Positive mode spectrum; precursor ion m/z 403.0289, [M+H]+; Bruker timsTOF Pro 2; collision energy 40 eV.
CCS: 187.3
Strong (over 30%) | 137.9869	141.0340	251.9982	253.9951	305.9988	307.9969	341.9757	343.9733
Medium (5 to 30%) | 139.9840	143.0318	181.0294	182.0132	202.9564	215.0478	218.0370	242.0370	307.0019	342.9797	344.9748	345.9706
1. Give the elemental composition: C16H16Cl2N2O4S
2. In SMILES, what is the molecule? Cc1ccc(NS(=O)(=O)c2cc(C(=O)NCCO)ccc2Cl)cc1Cl
3. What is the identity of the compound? 4-chloro-3-[(3-chloro-4-methylphenyl)sulfamoyl]-N-(2-hydroxyethyl)benzamide
